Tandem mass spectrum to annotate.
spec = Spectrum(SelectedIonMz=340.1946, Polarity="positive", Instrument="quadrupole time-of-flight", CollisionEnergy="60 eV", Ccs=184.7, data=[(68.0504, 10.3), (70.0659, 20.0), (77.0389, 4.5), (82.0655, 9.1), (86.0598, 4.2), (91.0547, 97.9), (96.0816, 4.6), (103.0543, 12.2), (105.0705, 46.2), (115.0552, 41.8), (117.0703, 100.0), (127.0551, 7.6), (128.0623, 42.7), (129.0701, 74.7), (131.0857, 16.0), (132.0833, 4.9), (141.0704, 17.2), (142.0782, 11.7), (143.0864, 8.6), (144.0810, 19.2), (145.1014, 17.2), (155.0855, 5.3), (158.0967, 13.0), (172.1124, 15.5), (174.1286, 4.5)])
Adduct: [M+H]+
Diagnostic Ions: 91.0547 = benzyl/tropylium
Formula: C18H29NO3S
Smiles: CC(C)(C)CCS(=O)(=O)N1CCC(c2ccccc2)C(CO)C1
